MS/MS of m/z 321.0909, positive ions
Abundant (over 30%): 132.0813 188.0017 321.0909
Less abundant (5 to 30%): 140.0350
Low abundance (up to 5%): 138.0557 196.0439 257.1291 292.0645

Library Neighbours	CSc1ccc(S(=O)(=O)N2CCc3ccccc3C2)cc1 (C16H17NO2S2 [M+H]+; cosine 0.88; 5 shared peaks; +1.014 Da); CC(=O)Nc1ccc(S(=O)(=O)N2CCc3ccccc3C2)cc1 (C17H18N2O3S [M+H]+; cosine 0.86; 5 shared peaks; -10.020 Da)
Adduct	[M+H]+
Formula	C15H16N2O4S
Smiles	Cn1cc(S(=O)(=O)N2CCc3ccccc3C2)cc1C(=O)O
Name	1-methyl-4-(1,2,3,4-tetrahydroisoquinoline-2-sulfonyl)-1H-pyrrole-2-carboxylic acid
Instrument	Bruker timsTOF Pro 2
Collision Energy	20 eV
Ccs	170.9
